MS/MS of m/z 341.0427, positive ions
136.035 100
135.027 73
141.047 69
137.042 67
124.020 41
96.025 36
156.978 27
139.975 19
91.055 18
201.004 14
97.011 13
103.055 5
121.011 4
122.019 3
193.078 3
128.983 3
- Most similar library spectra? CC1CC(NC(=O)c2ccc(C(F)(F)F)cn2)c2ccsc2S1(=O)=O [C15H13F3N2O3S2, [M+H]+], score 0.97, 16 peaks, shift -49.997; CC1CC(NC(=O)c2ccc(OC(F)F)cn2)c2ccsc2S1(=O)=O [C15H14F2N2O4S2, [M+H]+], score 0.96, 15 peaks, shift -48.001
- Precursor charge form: [M+H]+
- From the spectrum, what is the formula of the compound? C14H13FN2O3S2
- Composition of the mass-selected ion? C14H14FN2O3S2+
- Double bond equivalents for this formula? 9
- Functional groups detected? amide, sulfone, pyridine, thiophene, aryl fluoride
- SMILES: CC1CC(NC(=O)c2ccc(F)cn2)c2ccsc2S1(=O)=O
- Instrument: Bruker timsTOF Pro 2
- Energy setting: stepped 20/40/60 eV
- CCS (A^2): 171.4
